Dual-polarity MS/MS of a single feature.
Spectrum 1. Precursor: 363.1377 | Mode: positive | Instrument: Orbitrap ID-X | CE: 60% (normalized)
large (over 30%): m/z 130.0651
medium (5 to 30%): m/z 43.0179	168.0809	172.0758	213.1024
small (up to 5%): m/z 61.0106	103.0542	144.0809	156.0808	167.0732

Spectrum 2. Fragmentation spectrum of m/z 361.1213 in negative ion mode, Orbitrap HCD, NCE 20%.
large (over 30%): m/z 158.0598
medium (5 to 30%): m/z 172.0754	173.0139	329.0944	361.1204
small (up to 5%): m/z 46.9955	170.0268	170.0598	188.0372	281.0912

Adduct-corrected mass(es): 362.1304 from 363.1377 as [M+H]+, 362.1286 from 361.1213 as [M-H]-.
Formula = C18H22N2O4S
Fragments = from the [M-H]- precursor, 329.0944 C17H17N2O3S-, 188.0372 C7H10NO3S-, 173.0139 C6H7NO3S-, 172.0754 C11H10NO-, 158.0598 C10H8NO-
Smiles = COC(=O)C(CCSC)NC(=O)Cn1cc(C(C)=O)c2ccccc21
